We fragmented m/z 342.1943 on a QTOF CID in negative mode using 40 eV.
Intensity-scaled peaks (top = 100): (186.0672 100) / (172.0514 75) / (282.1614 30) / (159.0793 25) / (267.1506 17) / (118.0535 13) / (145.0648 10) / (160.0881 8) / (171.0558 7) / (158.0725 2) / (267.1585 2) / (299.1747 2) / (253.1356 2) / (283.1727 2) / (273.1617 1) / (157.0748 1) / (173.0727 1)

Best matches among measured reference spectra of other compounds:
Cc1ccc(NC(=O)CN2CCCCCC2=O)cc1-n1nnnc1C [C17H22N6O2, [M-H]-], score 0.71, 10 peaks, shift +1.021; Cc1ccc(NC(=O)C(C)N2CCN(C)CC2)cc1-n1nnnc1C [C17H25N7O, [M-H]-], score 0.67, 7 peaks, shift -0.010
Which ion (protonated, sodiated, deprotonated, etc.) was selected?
[M-H]-
Formulas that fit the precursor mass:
C18H25N5O2 (+2.2 ppm), C11H30FN7S2 (+8.0 ppm), C23H25N3 (-9.5 ppm); 28 CHNOPSFCl formulas within 10 ppm
Deduce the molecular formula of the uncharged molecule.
C18H25N5O2
Please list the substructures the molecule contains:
amide, methoxy, benzene ring
Annotation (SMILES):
C(CC1(C(=O)Nc2ccc(C)c(-n3nnnc3C)c2)CCCC1)OC
Compound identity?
1-(2-methoxyethyl)-N-[4-methyl-3-(5-methyl-1H-1,2,3,4-tetrazol-1-yl)phenyl]cyclopentane-1-carboxamide
